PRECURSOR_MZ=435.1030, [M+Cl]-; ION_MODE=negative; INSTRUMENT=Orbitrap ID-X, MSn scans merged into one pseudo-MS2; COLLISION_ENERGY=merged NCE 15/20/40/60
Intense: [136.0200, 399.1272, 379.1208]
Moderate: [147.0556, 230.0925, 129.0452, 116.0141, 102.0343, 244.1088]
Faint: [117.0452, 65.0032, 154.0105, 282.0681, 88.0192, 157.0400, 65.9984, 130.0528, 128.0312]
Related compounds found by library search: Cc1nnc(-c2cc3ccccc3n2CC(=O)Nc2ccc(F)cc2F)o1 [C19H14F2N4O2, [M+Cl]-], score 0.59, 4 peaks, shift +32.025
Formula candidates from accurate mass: C10H24F4N6O2S2 (-0.6 ppm), C17H23Cl2FN6 (-2.3 ppm), C20H18F2N4O3 (-2.7 ppm), C26H16N4O (+3.0 ppm); 83 CHNOPSFCl formulas within 5 ppm
Give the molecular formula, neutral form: C20H18F2N4O3
For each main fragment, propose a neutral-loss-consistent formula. 399.1272 C20H17F2N4O3-; 379.1208 C20H16FN4O3-; 230.0925 C12H12N3O2-; 147.0556 C8H7N2O-; 136.0200 C7H3FNO-; 129.0452 C8H5N2-; 116.0141 C7H2NO-; 102.0343 C7H4N-
Predicted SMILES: O=C(Cn1nc(C(=O)N2CCOCC2)c2ccccc21)Nc1ccc(F)cc1F
Which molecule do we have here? N-(2,4-DIFLUOROPHENYL)-2-[3-(MORPHOLINE-4-CARBONYL)-1H-INDAZOL-1-YL]ACETAMIDE
